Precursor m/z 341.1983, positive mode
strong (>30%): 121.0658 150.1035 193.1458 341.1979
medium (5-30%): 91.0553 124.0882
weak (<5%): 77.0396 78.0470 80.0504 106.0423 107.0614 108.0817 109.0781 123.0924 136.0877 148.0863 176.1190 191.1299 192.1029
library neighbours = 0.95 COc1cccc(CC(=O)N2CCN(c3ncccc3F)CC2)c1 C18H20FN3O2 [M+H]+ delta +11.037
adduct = [M+H]+
candidate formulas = C19H24N4O2 (+3.2 ppm), C14H22F2N8 (-7.4 ppm), C16H30F2O3S (+7.8 ppm); 35 CHNOPSFCl formulas within 10 ppm
formula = C19H24N4O2
diagnostic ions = 91.0553 = benzyl/tropylium; 77.0396 = phenyl
smiles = COc1cccc(CC(=O)N2CCN(c3ncc(C)c(C)n3)CC2)c1
instrument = Bruker timsTOF Pro 2
collision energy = stepped 20/40/60 eV
ccs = 172.4
